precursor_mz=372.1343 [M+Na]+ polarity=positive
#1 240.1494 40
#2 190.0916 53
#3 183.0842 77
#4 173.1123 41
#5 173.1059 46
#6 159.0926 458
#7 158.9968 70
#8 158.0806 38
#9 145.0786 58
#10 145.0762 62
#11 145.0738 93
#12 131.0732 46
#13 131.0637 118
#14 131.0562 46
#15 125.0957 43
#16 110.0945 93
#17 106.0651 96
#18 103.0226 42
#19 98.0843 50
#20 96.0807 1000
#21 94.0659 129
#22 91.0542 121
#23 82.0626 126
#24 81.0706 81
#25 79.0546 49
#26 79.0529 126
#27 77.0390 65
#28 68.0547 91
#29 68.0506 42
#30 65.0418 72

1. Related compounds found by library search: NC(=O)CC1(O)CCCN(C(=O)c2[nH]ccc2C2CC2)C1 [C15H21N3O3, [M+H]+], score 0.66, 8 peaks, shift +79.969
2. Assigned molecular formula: C17H23N3O3S
3. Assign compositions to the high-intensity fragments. 96.0807 C6H10N+, 94.0659 C6H8N+, 91.0542 C7H7+, 81.0706 C6H9+, 77.0390 C6H5+
4. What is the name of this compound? N-(1-methanesulfonylpropan-2-yl)-N-{[3-(4-methylphenyl)-1,2,4-oxadiazol-5-yl]methyl}cyclopropanamine
5. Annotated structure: Cc1ccc(-c2noc(CN(C(C)CS(C)(=O)=O)C3CC3)n2)cc1
6. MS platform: Bruker timsTOF Pro 2
7. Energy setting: 60 eV
8. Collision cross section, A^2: 185.9
